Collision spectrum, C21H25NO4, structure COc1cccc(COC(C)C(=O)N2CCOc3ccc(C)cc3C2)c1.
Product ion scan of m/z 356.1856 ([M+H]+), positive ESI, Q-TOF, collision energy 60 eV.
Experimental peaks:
(77.040,14) "C6H5+"|(78.047,12) "C6H6+"|(91.056,72) "C7H7+"|(106.042,8) "C7H6O+"|(121.066,100) "C8H9O+"
CCS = 177.8
